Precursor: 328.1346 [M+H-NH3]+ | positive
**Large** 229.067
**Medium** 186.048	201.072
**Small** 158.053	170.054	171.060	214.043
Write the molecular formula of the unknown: C19H21FN2O3. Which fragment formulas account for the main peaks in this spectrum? 229.067 C14H10FO2+; 214.043 C13H7FO2+; 201.072 C13H10FO+; 186.048 C12H7FO+. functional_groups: amide; methoxy; benzene ring; aryl fluoride. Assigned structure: COc1ccc(-c2ccc(C(=O)NCC(C)(C)C(N)=O)c(F)c2)cc1. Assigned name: 3-({3-fluoro-4'-methoxy-[1,1'-biphenyl]-4-yl}formamido)-2,2-dimethylpropanamide. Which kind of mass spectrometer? Bruker timsTOF Pro 2. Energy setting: 40 eV. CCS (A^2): 178.8.
